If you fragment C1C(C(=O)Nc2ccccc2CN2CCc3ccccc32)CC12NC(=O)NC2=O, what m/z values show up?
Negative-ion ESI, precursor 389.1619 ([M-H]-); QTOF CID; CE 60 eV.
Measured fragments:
INTENSE [> 30 %]: m/z 111.0199
MODERATE [5–30 %]: m/z 78.0344, 116.0494, 118.0656, 122.0221, 132.0447
FAINT [≤ 5 %]: m/z 139.0507
Ion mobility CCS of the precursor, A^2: 205.1
